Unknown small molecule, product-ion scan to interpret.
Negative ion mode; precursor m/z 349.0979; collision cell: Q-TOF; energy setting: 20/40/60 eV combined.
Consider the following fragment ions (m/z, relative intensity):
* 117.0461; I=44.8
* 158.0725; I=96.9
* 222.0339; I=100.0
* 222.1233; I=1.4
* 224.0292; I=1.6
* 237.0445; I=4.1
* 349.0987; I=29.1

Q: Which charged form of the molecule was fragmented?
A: [M-H]-
Q: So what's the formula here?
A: C15H18N4O4S
Q: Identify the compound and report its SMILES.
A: n1cc(S(=O)(=O)N2CCCC2(C)C(=O)O)c(C)n1-c1ccccn1
